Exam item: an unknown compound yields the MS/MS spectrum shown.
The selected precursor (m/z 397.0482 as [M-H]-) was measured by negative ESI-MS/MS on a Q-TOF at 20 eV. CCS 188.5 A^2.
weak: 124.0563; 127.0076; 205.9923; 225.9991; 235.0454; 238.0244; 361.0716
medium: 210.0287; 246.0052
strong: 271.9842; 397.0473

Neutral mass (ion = [M-H]-): 397.0482 + 1.0073 = 398.0555 Da.
Elemental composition C17H11ClF4N4O (-0.7 ppm, RDBE 12), picked from 244 formulas within 10 ppm.
Key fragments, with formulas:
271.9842 C10H2ClF3N3O-, loss of C7H8FN
246.0052 C9H4ClF3N3-, loss of C8H6FNO
210.0287 C9H3F3N3-, loss of C8H7ClFNO
124.0563 C7H7FN-, loss of C10H3ClF3N3O
For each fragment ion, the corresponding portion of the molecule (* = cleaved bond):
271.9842 *C(=O)c1cnn(-c2ncccc2Cl)c1C(F)(F)F
246.0052 *c1cnn(-c2ncccc2Cl)c1C(F)(F)F
210.0287 *c1cccnc1-n1ncc(*)c1C(F)(F)F
124.0563 *Nc1cc(C)cc(F)c1
Conclusion: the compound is Cc1cc(F)cc(NC(=O)c2cnn(-c3ncccc3Cl)c2C(F)(F)F)c1, formula C17H11ClF4N4O.
